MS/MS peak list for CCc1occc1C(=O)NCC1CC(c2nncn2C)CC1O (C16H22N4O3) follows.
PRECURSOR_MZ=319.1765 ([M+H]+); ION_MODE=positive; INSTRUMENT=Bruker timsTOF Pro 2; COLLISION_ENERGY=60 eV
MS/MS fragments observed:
>30% | 123.0448
5-30% | 80.0263 95.0497 108.0213 146.0721
<5% | 77.0389 79.0548 84.0563 110.0721 147.0798 148.0872 162.1035
